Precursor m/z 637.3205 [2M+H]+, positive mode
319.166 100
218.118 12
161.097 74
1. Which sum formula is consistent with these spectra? C17H22N2O4
2. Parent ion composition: C34H45N4O8+
3. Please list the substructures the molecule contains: lactone, amide, benzene ring
4. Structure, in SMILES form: CC(C)(C)c1ccc(C(=O)NCC(=O)NC2COC(=O)C2)cc1
5. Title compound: 2-[(4-tert-butylphenyl)formamido]-N-[(3S)-5-oxooxolan-3-yl]acetamide
6. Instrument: Bruker timsTOF Pro 2
7. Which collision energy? stepped 20/40/60 eV
8. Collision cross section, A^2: 261.2
